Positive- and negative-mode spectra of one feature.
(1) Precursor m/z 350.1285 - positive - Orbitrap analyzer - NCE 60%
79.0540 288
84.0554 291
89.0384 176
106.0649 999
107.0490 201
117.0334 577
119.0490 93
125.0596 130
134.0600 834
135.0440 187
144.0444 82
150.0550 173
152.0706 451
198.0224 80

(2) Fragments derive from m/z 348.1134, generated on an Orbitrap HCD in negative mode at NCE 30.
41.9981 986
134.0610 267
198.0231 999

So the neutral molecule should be 349.1212 from 350.1285 as [M+H]+; 349.1207 from 348.1134 as [M-H]-.
{"formula": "C15H19N5O3S", "fragments": "from the [M+H]+ precursor, 134.0600 C8H8NO+; 117.0334 C8H5O+; 106.0649 C7H8N+; 89.0384 C7H5+; 84.0554 C3H6N3+", "smiles": "Cc1ccc(S(=O)(=O)N2CCCC2c2nncn2C)cc1C(N)=O"}
